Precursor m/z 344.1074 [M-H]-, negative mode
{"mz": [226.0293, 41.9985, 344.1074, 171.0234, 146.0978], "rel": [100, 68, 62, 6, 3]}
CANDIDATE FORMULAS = C17H19N3O3S (-0.1 ppm), C9H23N5O5S2 (+1.8 ppm), C10H25ClN5O2PS (-2.4 ppm); 38 CHNOPSFCl formulas within 5 ppm
FORMULA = C17H19N3O3S
SMILES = CC1(c2ccccc2)CN(C(=O)Nc2ccc(S(C)(=O)=O)cn2)C1
INSTRUMENT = Orbitrap ID-X
COLLISION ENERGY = 30% (normalized)
